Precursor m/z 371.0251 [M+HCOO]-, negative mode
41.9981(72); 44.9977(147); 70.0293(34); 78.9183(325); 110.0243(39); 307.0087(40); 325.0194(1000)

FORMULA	C13H15BrN2O3
SMILES	COc1cc(Br)cc(CNC(=O)C2CC2C(N)=O)c1
INSTRUMENT	Orbitrap ID-X
COLLISION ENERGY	NCE 15/20/60 merged
